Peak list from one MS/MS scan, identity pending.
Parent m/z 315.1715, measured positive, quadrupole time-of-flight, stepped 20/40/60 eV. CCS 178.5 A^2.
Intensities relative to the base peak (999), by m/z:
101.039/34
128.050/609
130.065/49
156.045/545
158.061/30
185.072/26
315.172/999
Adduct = [M+H]+
Precursor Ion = C18H23N2O3+
Formula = C18H22N2O3
Rdbe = 9
Smiles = COCC1CN(C(=O)c2cncc3ccccc23)CC(C)(C)O1
